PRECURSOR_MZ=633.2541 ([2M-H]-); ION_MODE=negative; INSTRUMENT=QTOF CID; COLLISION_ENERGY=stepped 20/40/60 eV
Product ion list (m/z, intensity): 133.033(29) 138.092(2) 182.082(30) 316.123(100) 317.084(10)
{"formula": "C14H23NO5S", "smiles": "C(CC(=O)N1CCC(C)(C(=O)O)C1)S(=O)(=O)C1CCCC1"}
